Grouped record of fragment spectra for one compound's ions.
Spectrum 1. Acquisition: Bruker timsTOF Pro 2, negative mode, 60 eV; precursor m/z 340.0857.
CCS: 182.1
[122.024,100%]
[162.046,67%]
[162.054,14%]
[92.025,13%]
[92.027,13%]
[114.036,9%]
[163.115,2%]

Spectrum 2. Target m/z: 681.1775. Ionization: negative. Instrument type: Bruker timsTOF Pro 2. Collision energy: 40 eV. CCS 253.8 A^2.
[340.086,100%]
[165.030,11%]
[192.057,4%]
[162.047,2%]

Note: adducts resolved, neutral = 341.0930 from 340.0857 as [M-H]-; 341.0924 from 681.1775 as [2M-H]-.
Formula: C16H12FN5O3
Fragments: from the [M-H]- precursor, 162.046 C8H5FN3-, 122.024 C6H4NO2-
Smiles: O=C(NCc1nc(-c2ccc(F)cc2)n[nH]1)c1ccc([N+](=O)[O-])cc1
Name: N-{[3-(4-fluorophenyl)-1H-1,2,4-triazol-5-yl]methyl}-4-nitrobenzamide
